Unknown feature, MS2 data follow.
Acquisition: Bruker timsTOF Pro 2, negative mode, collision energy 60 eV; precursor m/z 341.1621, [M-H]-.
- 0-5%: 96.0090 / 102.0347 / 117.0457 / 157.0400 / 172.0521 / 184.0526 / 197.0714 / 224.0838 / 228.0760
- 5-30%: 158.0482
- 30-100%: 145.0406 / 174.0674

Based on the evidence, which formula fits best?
C18H22N4O3
Tentative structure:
CC(C)CN1CC(C(=O)NCc2nc3ccccc3c(=O)[nH]2)CC1=O
